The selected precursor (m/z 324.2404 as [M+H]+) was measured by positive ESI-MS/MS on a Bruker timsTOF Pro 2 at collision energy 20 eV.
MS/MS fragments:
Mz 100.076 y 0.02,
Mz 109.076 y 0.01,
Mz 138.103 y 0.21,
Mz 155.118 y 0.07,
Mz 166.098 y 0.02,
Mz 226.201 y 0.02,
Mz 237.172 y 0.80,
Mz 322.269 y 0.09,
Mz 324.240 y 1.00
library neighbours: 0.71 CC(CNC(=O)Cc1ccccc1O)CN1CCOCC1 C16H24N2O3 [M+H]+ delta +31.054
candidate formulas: C13H30FN5O3 (-0.4 ppm), C15H34ClN3O2 (-2.6 ppm), C16H29N5O2 (+3.1 ppm), C13H33N5O2S (-7.3 ppm), C21H29N3 (-9.4 ppm); 9 CHNOPSFCl formulas within 10 ppm
formula: C16H29N5O2
fragments: 237.172 C12H21N4O+, 155.118 C8H15N2O+, 138.103 C7H12N3+
smiles: Cc1cnn(CCNCC(=O)NCC(C)(C)N2CCOCC2)c1
